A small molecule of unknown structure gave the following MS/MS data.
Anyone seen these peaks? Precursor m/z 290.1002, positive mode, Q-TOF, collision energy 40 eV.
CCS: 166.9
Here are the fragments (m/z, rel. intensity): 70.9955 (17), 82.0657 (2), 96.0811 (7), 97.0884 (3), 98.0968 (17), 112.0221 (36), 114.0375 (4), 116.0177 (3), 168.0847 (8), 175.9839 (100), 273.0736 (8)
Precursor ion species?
[M+H]+
What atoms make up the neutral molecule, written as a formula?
C11H19N3O2S2
Putative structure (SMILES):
Cc1nc(C)c(S(=O)(=O)N2CCC(CN)CC2)s1
Known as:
1-{1-[(2,4-dimethyl-1,3-thiazol-5-yl)sulfonyl]piperidin-4-yl}methanamine
